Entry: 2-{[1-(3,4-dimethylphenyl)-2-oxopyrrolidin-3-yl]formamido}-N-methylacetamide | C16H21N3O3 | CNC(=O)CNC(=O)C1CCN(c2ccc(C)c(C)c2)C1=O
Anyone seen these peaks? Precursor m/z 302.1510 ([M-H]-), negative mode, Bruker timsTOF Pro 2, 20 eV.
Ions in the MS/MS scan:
113.0357: 1.00
160.1131: 0.11
188.1082: 0.72
302.1519: 0.08
Collision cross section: 193.1
